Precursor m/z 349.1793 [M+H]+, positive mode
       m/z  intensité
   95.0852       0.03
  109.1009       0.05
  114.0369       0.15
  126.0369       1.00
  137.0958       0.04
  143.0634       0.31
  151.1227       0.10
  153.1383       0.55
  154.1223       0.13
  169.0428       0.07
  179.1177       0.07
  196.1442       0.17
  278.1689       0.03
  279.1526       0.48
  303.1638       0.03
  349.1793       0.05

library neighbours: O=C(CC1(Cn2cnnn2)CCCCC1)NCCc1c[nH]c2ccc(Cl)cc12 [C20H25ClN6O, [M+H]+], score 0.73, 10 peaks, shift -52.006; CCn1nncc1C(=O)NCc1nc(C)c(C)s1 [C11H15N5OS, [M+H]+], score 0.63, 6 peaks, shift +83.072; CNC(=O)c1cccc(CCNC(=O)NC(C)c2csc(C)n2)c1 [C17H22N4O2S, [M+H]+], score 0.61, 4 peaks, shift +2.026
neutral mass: 348.1732
formula: C16H24N6OS
fragments: 279.1526 C15H23N2OS+; 143.0634 C6H11N2S+; 126.0369 C6H8NS+
groups: amide, thiazole
smiles: Cc1csc(CCNC(=O)CC2(Cn3cnnn3)CCCCC2)n1
instrument: Orbitrap ID-X
collision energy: 30% (normalized)
